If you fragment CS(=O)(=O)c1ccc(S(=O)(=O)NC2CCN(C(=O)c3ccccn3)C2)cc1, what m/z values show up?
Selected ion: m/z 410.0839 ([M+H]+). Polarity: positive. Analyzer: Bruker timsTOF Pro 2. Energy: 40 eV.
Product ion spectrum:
strong (>30%): 78.0341 106.0292
medium (5-30%): 135.0563 175.0875 410.0849
weak (<5%): 146.0706 155.0164 163.0757 183.0230
Collision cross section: 179.7
